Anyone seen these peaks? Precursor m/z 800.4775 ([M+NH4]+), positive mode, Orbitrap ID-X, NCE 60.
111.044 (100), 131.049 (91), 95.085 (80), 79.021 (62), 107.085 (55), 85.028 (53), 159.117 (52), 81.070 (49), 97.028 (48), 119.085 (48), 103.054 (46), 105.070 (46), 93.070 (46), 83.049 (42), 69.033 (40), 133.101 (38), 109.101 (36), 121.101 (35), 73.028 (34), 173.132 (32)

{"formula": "C41H66O14", "fragments": "159.117 C12H15+; 119.085 C9H11+; 111.044 C6H7O2+; 107.085 C8H11+; 97.028 C5H5O2+; 95.085 C7H11+; 85.028 C4H5O2+; 81.070 C6H9+", "class": "Steroidal glycosides", "smiles": "CC(=CCCC(C)C1CC(O)C2(C)C3CCC4C(C)(C)C(OC5OCC(O)C(O)C5OC5OC(CO)C(O)C(O)C5O)CCC45CC35CC(O)C12C)C(=O)O"}
